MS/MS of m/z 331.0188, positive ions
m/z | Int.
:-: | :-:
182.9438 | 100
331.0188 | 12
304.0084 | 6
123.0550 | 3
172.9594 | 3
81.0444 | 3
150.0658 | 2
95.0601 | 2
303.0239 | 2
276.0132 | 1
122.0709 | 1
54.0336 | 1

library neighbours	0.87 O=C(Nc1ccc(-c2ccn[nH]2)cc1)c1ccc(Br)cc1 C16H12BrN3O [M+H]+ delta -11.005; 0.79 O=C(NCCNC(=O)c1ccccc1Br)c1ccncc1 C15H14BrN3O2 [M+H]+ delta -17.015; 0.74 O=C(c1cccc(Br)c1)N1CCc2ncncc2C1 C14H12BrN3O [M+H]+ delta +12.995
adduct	[M+H]+
neutral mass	330.0116
formula	C14H11BrN4O
smiles	Cc1cc2ncc(NC(=O)c3cccc(Br)c3)cn2n1
instrument	Orbitrap ID-X
collision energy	45% (normalized)
